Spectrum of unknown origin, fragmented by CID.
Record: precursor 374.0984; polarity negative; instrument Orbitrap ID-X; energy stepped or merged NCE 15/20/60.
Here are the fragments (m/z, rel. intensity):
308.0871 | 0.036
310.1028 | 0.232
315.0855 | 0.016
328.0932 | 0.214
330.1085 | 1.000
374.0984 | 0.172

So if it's [M-H]-, the molecule itself is 374.0984 + 1.0073 = 375.1057 Da.
Mass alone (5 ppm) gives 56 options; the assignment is C23H15F2NO2, error -3.8 ppm, RDBE 16.
How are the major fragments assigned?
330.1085 C22H14F2N-, loss of carbon dioxide (CO2)
328.0932 C22H12F2N-, loss of formic acid (or H2O + CO) (CH2O2)
310.1028 C22H13FN-, loss of CHFO2
308.0871 C22H11FN-, loss of CH3FO2
Explained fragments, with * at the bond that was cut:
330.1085 *c1c(C)c(-c2ccc(-c3ccccc3F)cc2)nc2ccc(F)cc12
328.0932 *c1c(C)c(-c2ccc(-c3ccccc3F)cc2)nc2ccc(F)cc12
What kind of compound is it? Quinolines and derivatives / Phenylquinolines
Final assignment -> Brequinar, C23H15F2NO2, c1ccc(F)c(-c2ccc(-c3nc4ccc(F)cc4c(C(=O)O)c3C)cc2)c1
